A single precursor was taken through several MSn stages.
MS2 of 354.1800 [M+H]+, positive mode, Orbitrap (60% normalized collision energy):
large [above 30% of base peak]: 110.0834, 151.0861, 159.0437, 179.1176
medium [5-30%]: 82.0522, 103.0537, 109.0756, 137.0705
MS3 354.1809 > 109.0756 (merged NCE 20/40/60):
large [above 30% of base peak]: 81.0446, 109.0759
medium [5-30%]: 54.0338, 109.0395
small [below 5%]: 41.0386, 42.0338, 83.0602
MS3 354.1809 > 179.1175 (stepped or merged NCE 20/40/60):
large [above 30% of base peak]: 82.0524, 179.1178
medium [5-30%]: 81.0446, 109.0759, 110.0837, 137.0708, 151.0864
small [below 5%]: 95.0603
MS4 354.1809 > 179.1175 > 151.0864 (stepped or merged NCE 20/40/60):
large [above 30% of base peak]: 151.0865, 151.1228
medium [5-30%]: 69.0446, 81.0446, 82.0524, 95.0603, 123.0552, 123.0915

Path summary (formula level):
C20H24N3O3+ -(C14H15NO3)-> C6H9N2+
C20H24N3O3+ -(C10H9NO2)-> C10H15N2O+ -(C2H4)-> C8H11N2O+
{"formula": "C20H23N3O3", "smiles": "Cc1c(C(=O)NC2CCCOC2c2nccn2CC)oc2ccccc12"}
